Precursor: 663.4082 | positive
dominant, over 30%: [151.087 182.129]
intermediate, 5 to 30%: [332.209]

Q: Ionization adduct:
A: [2M+H]+
Q: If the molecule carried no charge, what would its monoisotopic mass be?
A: 331.2008
Q: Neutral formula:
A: C17H25N5O2
Q: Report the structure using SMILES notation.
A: Cc1n[nH]c(C)c1C1COCCN1Cc1ccc(C(=O)N(C)C)[nH]1
Q: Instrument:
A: Bruker timsTOF Pro 2
Q: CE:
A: 40 eV
Q: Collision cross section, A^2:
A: 254.7
